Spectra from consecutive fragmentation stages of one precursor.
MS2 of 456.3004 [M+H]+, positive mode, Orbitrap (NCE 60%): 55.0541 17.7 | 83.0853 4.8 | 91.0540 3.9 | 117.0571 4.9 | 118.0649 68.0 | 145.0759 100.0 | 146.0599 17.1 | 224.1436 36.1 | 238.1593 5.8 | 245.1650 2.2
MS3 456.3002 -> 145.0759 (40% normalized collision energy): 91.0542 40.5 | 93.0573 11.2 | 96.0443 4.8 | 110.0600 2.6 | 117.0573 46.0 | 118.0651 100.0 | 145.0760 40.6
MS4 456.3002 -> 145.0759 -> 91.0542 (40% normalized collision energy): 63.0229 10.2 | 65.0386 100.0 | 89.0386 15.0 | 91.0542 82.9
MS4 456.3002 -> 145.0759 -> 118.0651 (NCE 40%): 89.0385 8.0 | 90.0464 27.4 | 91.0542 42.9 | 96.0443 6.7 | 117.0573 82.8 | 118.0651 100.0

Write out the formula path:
C30H38N3O+ -(C21H29NO)-> C9H9N2+ -(C2H2N2)-> C7H7+
C30H38N3O+ -(C21H29NO)-> C9H9N2+ -(CHN)-> C8H8N+
{"formula": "C30H37N3O", "smiles": "c1cc(-c2ccc(CCC)cc2)ccc1N(CC(N)C(C)CC)C(=O)C1CC1c1ccccn1", "name": "(1R,2R)-2-PCCA"}
